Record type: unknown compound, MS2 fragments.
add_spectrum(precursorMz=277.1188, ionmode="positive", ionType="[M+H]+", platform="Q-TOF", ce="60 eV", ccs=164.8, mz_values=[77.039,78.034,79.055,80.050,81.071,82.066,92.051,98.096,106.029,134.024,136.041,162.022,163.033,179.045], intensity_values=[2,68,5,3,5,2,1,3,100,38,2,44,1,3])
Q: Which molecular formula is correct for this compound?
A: C14H16N2O4
Q: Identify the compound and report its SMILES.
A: CC1(C)OCCC1NC(=O)c1ccc2oc(=O)[nH]c2c1
